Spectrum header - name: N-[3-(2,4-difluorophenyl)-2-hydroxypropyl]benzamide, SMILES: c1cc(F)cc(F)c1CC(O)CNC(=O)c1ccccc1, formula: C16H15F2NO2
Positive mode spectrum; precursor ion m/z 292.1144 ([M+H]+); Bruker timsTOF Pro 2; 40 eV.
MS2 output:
s, over 30%	77.0395,105.0343
m, 5 to 30%	127.0359 [C7H5F2+],133.0455,153.0515 [C9H7F2+]
Collision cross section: 164.8
